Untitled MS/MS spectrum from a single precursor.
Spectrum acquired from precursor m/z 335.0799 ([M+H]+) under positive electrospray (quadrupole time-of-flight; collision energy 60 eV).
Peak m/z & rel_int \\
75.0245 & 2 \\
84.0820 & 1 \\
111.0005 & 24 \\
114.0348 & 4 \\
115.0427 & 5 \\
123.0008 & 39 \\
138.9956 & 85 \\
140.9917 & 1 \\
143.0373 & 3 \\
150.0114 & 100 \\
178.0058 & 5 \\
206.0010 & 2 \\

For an [M+H]+ ion, the uncharged species has mass 335.0799 - 1.0073 = 334.0726 Da.
Mass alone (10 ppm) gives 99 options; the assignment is C16H15ClN2O4, error +1.8 ppm, RDBE 10.
Main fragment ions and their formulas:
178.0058 C9H5ClNO+, loss of C7H11NO3
150.0114 C8H5ClN+, loss of C8H11NO4
115.0427 C8H5N+, loss of C8H11ClNO4
114.0348 C8H4N+, loss of C8H12ClNO4
111.0005 C6H4Cl+, loss of C10H12N2O4
Cleavage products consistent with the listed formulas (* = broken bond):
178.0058 *c1ncoc1-c1ccccc1Cl
111.0005 *c1ccccc1Cl
Match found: C16H15ClN2O4 / CC1(C(=O)O)CCN(C(=O)c2ncoc2-c2ccccc2Cl)C1
Record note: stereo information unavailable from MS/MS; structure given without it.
